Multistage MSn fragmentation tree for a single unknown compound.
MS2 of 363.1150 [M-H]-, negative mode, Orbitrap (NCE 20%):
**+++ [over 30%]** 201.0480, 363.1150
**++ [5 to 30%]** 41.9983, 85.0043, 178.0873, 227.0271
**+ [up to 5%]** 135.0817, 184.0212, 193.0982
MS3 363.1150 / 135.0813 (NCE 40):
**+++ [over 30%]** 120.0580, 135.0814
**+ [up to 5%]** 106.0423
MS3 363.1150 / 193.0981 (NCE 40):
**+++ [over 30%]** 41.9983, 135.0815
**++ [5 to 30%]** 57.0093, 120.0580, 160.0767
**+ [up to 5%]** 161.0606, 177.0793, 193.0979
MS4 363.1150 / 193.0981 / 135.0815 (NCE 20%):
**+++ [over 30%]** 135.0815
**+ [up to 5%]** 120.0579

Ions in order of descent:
C18H17F2N2O4-, minus C9H6F2N2O3 gives C9H11O-
C18H17F2N2O4-, minus C8H4F2O2 gives C10H13N2O2-, minus CH2N2O gives C9H11O-
1. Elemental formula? C18H18F2N2O4
2. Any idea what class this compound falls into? Phenylacetamides
3. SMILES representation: C(C)c1c(C(=O)NNC(=O)C(O)c2cc(F)cc(F)c2)ccc(O)c1C
